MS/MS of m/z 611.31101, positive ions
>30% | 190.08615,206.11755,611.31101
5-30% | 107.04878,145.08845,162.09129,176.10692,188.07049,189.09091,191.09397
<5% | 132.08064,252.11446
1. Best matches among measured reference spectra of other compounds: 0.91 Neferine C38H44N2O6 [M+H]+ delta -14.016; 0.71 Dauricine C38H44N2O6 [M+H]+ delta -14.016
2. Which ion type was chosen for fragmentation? [M+H]+
3. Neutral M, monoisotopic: 610.3043
4. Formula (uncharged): C37H42N2O6
5. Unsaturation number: 18
6. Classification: Organoheterocyclic compounds > Isoquinolines and derivatives > Benzylisoquinolines
7. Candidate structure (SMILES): c1(CC2c3cc(Oc4cc(CC5c6cc(OC)c(OC)cc6CCN5C)ccc4O)c(OC)cc3CCN2C)ccc(O)cc1
8. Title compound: Liensinine
9. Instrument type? Orbitrap ID-X, MSn scans merged into one pseudo-MS2
10. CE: NCE 20/40/45/60 merged
